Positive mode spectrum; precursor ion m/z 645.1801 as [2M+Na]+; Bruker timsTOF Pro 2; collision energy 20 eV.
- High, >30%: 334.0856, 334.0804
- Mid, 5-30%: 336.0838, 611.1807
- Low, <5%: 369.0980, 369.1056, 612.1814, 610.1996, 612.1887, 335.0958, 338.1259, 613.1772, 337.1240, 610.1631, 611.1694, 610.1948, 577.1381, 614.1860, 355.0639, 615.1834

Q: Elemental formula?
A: C13H17N3O4S
Q: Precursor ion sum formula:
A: C26H34N6NaO8S2+
